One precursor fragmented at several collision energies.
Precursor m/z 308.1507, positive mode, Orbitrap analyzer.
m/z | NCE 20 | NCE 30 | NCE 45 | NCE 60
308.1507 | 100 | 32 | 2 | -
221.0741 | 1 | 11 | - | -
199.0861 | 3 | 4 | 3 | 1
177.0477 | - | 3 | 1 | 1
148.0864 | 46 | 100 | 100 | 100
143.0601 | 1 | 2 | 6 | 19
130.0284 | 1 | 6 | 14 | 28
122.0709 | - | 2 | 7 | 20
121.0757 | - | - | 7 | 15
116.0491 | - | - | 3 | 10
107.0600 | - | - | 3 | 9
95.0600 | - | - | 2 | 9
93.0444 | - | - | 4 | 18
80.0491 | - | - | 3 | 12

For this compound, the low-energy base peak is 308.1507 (C17H18N5O+) and the high-energy base peak is 148.0864 (C8H10N3+).
Adduct	[M+H]+
Fragments	148.0864 C8H10N3+; 143.0601 C9H7N2+; 130.0284 C8H4NO+; 122.0709 C6H8N3+; 121.0757 C7H9N2+; 93.0444 C5H5N2+; 80.0491 C5H6N+
Formula	C17H17N5O
Smiles	Cc1ccc(N2CC(N(C)C(=O)c3ccc(C#N)cc3)C2)nn1
